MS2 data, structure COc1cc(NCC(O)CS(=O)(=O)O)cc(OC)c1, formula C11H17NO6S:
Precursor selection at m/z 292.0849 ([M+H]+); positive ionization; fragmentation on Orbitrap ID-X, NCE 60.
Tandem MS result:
# s > 30 %
124.0756	138.0912	146.0601	152.0706	153.0784	160.0759	162.0551	166.0864	176.0709	177.0789	178.0865
# m 5–30 %
58.0649	136.0755	147.0678	148.0757	161.0836	164.0707	174.0530	192.1023	194.1180
